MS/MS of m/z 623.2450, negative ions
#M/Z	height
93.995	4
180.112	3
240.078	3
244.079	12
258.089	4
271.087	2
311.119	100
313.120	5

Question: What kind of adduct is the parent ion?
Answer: [2M-H]-
Question: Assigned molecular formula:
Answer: C13H20N4O3S
Question: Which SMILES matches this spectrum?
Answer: Cn1cc(C2OCCCC2NS(=O)(=O)CCCC#N)cn1
Question: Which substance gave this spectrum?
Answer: 3-cyano-N-[(2R,3S)-2-(1-methyl-1H-pyrazol-4-yl)oxan-3-yl]propane-1-sulfonamide
Question: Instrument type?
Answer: Bruker timsTOF Pro 2
Question: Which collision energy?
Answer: stepped 20/40/60 eV
Question: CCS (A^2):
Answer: 233.6
